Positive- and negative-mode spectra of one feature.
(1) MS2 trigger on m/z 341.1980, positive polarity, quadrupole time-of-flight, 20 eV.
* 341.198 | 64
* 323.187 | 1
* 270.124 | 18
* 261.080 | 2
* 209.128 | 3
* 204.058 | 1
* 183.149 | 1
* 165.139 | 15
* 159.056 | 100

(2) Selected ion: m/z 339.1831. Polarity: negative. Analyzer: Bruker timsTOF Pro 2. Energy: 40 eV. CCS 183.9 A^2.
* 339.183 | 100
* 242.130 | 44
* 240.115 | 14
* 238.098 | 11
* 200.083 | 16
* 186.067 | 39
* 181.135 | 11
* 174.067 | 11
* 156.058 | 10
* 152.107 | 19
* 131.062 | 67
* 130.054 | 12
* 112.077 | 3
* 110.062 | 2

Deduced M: 340.1907 from 341.1980 as [M+H]+, 340.1904 from 339.1831 as [M-H]-.
{"formula": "C19H24N4O2", "fragments": "from the [M-H]- precursor, 242.130 C14H16N3O-, 200.083 C11H10N3O-, 186.067 C10H8N3O-, 152.107 C9H14NO-, 131.062 C8H7N2-", "smiles": "Cc1n[nH]c2ccc(C(=O)N3CCCC(C(=O)NCC4CC4)C3)cc12"}
